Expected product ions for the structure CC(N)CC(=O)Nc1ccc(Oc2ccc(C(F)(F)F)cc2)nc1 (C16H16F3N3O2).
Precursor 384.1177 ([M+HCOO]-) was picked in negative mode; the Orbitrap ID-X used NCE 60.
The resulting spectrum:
253.0584=100;108.0322=86;226.0471=32
